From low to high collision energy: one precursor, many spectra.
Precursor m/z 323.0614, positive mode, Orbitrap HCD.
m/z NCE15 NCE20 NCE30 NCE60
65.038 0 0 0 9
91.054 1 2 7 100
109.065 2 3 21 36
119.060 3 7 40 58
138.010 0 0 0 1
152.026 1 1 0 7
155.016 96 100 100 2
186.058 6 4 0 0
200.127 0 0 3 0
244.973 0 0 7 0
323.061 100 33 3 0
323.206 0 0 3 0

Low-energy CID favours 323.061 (C15H16ClN2O2S+), whereas high-energy CID favours 91.054 (C7H7+).
Which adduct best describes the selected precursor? [M+H]+
Can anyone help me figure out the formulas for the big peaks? 155.016 C7H7O2S+, 119.060 C7H7N2+, 91.054 C7H7+
What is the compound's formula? C15H15ClN2O2S
Top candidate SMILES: CN=C(NS(=O)(=O)c1ccc(C)cc1)c1ccc(Cl)cc1
